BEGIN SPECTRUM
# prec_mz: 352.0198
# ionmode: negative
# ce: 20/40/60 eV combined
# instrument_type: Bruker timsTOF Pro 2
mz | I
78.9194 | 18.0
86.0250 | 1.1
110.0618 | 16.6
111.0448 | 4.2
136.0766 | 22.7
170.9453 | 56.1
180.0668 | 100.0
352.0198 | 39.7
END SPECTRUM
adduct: [M-H]-
neutral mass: 353.0263
formula: C15H16BrNO4
fragments: 180.0668 C9H10NO3-; 170.9453 C6H4BrO-; 136.0766 C8H10NO-; 110.0618 C6H8NO-; 78.9194 Br-
diagnostic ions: 78.9194 = bromide
groups: carboxylic acid, amide, benzene ring, aryl bromide
smiles: C(NC(=O)C1CC=CC1)C(Oc1ccc(Br)cc1)C(=O)O
